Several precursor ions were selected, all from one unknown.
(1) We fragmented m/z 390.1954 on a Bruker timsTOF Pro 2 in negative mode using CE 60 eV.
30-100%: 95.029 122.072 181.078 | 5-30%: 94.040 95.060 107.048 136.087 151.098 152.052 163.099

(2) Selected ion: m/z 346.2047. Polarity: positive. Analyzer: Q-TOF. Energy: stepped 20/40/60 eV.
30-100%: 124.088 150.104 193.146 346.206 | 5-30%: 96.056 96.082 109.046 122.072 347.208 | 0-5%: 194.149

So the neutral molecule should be 345.1972 from 390.1954 as [M+HCOO]-, 345.1974 from 346.2047 as [M+H]+.
Candidate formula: C18H24FN5O
Top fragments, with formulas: from the [M+HCOO]- precursor, 181.078 C9H10FN2O-, 163.099 C8H11N4-, 136.087 C7H10N3-, 122.072 C6H8N3-, 95.029 C6H4F-
Identify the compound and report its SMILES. CCn1cnnc1C1CCCN(CC(=O)NCc2ccc(F)cc2)C1
